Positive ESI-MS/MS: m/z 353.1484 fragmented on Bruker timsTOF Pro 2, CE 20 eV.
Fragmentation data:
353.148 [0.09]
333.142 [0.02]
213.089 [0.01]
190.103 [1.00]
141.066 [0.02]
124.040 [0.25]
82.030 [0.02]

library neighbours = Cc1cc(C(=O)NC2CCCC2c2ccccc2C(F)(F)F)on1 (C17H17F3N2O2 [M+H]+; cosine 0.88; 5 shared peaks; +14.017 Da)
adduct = [M+H]+
formula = C18H19F3N2O2
fragments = 124.040 C6H6NO2+
smiles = Cc1noc(C)c1C(=O)NC1CCCC1c1ccccc1C(F)(F)F
